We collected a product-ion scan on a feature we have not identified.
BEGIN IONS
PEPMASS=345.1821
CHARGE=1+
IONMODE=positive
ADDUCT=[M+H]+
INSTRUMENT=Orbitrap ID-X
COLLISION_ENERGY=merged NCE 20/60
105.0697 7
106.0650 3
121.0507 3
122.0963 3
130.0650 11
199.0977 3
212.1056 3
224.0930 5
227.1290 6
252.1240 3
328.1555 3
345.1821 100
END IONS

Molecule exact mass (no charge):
344.1749
Molecular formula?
C20H20N6
Groups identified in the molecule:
aniline nitrogen, benzene ring, pyrazole, pyrimidine
Proposed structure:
Cc1ccc(Nc2nc(Nc3ccccc3)nc3c2cnn3C)c(C)c1
